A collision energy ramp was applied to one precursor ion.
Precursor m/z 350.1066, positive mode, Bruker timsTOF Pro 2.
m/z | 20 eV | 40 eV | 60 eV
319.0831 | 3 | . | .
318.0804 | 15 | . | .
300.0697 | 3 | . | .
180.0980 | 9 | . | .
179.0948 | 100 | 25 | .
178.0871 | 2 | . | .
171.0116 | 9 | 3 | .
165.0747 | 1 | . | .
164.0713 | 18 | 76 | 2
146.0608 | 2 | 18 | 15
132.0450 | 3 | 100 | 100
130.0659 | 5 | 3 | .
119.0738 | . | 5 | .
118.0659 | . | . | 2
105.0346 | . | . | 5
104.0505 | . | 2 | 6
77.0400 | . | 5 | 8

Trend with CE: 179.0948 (C10H13NO2+) dominant early, 132.0450 (C8H6NO+) dominant late.
adduct: [M+H]+
fragments: 318.0804 C16H16NO4S+, 179.0948 C10H13NO2+, 164.0713 C9H10NO2+, 146.0608 C9H8NO+, 132.0450 C8H6NO+
formula: C17H19NO5S
smiles: CCN(c1ccccc1C(=O)OC)S(=O)(=O)c1ccccc1OC
